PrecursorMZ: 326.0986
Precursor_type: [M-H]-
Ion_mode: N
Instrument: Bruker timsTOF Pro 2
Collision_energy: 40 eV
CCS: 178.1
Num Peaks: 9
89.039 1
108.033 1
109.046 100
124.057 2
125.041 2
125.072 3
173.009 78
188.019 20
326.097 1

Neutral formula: C14H18FN3O3S. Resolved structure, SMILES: Cc1cc(F)ccc1S(=O)(=O)NCc1coc(CN(C)C)n1.
